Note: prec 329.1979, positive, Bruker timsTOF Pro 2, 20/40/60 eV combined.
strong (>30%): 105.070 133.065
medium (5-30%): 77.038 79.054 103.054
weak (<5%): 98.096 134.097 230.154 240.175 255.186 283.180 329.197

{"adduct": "[M+H]+", "diagnostic_ions": "77.038 = phenyl", "formula": "C18H24N4O2", "rdbe": "9", "smiles": "Cc1ccc(C(=O)NC2CCCCC2n2cc(CO)nn2)c(C)c1"}
